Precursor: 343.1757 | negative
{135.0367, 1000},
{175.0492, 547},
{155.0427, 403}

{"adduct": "[M-H]-", "formula": "C16H23F3N4O", "fragments": "175.0492 C7H6F3N2-; 155.0427 C7H5F2N2-; 135.0367 C7H4FN2-", "rdbe": "6", "smiles": "Cc1cc(NC(=O)NCC2CCCCN(C)C2)cnc1C(F)(F)F", "name": "3-[5-methyl-6-(trifluoromethyl)pyridin-3-yl]-1-[(1-methylazepan-3-yl)methyl]urea", "instrument": "Bruker timsTOF Pro 2", "collision_energy": "40 eV", "ccs": "186.8"}
